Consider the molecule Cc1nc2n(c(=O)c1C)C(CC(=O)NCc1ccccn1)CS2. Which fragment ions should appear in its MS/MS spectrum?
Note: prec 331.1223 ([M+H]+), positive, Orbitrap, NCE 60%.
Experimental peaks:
mz,intensity
54.034,6
92.049,8
93.057,35
108.080,3
109.076,5
110.060,55
130.065,8
131.061,6
132.069,100
136.075,55
140.016,3
142.066,4
147.091,24
158.060,3
162.079,8
175.087,15
181.043,6
190.073,3
195.059,53
223.054,9
